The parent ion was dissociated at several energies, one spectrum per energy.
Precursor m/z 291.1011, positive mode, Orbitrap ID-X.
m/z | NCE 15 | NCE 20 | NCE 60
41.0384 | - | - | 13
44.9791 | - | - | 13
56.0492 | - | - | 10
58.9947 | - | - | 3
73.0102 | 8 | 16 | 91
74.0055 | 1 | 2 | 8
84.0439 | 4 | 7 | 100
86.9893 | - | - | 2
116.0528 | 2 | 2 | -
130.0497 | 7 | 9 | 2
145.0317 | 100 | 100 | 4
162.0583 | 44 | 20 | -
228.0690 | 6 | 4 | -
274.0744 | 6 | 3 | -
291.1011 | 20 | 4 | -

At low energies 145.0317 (C6H9O2S+) dominates the spectrum; 84.0439 (C4H6NO+) does so at high energies.
{"adduct": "[M+H]+", "fragments": "162.0583 C6H12NO2S+, 145.0317 C6H9O2S+, 84.0439 C4H6NO+, 73.0102 C3H5S+, 56.0492 C3H6N+, 44.9791 CHS+, 41.0384 C3H5+", "formula": "C11H18N2O5S", "name": "gamma-Glutamyl-S-allylcysteine", "smiles": "C=CCSCC(NC(=O)CCC(N)C(=O)O)C(=O)O"}
